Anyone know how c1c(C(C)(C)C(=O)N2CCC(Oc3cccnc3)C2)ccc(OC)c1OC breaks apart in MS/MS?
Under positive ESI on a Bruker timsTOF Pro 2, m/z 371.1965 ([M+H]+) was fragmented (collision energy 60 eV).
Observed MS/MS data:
```text
91.0547 ... 149 C7H7+
96.0452 ... 999 C5H6NO+
107.0500 ... 119 C7H7O+
121.0657 ... 218 C8H9O+
124.0530 ... 405 C7H8O2+
132.0574 ... 104 C9H8O+
133.0648 ... 98 C9H9O+
136.0526 ... 160 C8H8O2+
138.0685 ... 211 C8H10O2+
139.0761 ... 352 C8H11O2+
147.0814 ... 263 C10H11O+
148.0889 ... 275 C10H12O+
149.0606 ... 252
151.0762 ... 987
164.0841 ... 425 C10H12O2+
179.1076 ... 904 C11H15O2+
```
